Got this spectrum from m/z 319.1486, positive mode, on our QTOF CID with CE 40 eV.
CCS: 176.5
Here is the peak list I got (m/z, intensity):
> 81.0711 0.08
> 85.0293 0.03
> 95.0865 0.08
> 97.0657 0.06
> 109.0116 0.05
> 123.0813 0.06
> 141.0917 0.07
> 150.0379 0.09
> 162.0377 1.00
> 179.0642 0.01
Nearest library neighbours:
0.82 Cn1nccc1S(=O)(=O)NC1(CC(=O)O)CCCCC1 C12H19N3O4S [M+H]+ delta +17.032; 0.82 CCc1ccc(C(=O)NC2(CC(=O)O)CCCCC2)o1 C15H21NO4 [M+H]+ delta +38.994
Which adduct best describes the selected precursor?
[M+H]+
Which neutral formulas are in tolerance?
C12H17F3N6O (-0.8 ppm), C17H22N2O2S (+3.5 ppm), C9H19ClN10O (-5.8 ppm), C18H23O3P (+8.9 ppm); 46 CHNOPSFCl formulas within 10 ppm
Molecular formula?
C17H22N2O2S
Molecular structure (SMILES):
O=C(CCC1CCCCO1)NCCc1nc2ccccc2s1
What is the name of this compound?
N-[2-(1,3-benzothiazol-2-yl)ethyl]-3-(oxan-2-yl)propanamide
